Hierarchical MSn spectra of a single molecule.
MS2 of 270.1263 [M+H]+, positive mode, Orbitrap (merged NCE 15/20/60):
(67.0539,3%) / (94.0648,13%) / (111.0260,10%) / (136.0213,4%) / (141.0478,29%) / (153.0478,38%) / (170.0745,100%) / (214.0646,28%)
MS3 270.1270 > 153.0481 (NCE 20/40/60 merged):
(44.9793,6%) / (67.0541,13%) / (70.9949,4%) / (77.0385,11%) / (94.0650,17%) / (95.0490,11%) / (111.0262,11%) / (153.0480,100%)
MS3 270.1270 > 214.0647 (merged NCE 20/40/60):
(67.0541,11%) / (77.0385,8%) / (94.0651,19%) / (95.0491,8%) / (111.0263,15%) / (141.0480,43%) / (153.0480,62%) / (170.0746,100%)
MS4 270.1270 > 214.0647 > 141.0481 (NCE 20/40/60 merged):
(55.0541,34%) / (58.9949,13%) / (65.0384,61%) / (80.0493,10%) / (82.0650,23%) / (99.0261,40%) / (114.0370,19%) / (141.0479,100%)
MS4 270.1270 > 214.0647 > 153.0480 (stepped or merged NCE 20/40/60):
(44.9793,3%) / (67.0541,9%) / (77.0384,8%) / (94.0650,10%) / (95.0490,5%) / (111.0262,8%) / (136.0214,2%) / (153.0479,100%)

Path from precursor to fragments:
C12H20N3O2S+ -(C5H11NO2)-> C7H9N2S+
C12H20N3O2S+ -(C4H8)-> C8H12N3O2S+ -(C2H3NO2)-> C6H9N2S+
C12H20N3O2S+ -(C4H8)-> C8H12N3O2S+ -(CH3NO2)-> C7H9N2S+
{"formula": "C12H19N3O2S", "smiles": "CC(C)(C)OC(=O)N1CCCC1c1csc(N)n1"}
